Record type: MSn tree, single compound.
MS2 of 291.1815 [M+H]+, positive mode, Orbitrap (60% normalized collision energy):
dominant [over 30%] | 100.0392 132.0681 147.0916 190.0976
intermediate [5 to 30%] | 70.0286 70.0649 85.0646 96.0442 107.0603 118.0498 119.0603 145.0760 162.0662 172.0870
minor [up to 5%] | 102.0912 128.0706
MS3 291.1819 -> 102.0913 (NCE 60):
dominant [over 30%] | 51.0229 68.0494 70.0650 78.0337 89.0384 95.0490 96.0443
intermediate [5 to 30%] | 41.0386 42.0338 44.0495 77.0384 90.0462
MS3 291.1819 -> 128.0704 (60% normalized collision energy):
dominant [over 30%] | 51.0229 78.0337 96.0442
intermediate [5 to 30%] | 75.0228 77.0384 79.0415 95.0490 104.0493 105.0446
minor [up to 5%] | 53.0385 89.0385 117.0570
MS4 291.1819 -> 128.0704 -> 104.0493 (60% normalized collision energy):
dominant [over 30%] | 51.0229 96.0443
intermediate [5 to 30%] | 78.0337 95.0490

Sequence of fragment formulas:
C15H23N4O2+ -(C10H11N3O)-> C5H12NO+
C15H23N4O2+ -(C9H13N3)-> C6H10NO2+
- What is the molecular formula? C15H22N4O2
- What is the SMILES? COC1CCN(C(=O)NC2CCN(c3ccccn3)C2)C1
